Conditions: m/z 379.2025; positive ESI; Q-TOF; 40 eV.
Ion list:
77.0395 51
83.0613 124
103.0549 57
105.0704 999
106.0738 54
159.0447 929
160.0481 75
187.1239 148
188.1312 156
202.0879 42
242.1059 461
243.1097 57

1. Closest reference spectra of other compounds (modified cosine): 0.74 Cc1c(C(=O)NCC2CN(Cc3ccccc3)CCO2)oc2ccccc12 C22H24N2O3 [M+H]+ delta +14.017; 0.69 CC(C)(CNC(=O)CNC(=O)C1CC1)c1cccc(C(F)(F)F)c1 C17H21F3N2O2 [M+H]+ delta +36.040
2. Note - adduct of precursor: [M+H]+
3. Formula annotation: C23H26N2O3
4. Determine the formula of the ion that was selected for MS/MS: C23H27N2O3+
5. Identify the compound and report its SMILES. COCc1c(C(=O)N2CCN(Cc3cccc(C)c3)CC2)oc2ccccc12
6. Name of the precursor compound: 1-[3-(methoxymethyl)-1-benzofuran-2-carbonyl]-4-[(3-methylphenyl)methyl]piperazine
